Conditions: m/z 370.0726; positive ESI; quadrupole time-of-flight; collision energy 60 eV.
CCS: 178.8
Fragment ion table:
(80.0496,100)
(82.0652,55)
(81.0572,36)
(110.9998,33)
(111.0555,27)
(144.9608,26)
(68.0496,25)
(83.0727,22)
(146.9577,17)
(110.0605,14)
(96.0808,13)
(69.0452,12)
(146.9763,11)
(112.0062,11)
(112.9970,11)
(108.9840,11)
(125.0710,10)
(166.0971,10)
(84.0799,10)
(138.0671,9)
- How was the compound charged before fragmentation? [M+H]+
- Uncharged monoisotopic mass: 369.0647
- Assigned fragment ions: 144.9608 C6H3Cl2+, 111.0555 C5H7N2O+, 110.9998 C6H4Cl+, 83.0727 C5H9N+, 82.0652 C5H8N+, 81.0572 C5H7N+, 80.0496 C5H6N+, 68.0496 C4H6N+
- Precursor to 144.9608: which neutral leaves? C10H15N3O3
- Determine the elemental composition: C16H17Cl2N3O3
- Does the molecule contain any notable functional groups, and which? amide; benzene ring; piperidine; aryl chloride
- SMILES: Cc1noc(C2CCCN(C(=O)COc3ccc(Cl)cc3Cl)C2)n1
